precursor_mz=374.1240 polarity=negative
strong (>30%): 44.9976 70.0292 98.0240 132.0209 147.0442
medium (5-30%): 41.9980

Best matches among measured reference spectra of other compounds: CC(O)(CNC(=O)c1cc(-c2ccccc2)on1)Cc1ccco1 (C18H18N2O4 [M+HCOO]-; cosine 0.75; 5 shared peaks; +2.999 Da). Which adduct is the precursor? [M+HCOO]-. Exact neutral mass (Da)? 329.1263. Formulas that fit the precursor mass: C16H21F2NO2S (-0.9 ppm), C18H19NO5 (-1.6 ppm), C9H21FN5O5P (-1.9 ppm), C8H21Cl2N9O (+3.6 ppm), C11H25ClN3O4P (-4.0 ppm); 23 CHNOPSFCl formulas within 5 ppm. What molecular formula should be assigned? C18H19NO5. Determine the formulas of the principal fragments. 70.0292 C3H4NO-, 41.9980 CNO-. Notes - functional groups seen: amide, alcohol, methoxy, benzene ring, furan. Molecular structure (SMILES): COc1cccc2cc(C(=O)NCC(C)(O)Cc3ccco3)oc12. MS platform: Orbitrap ID-X. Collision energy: 60% (normalized).
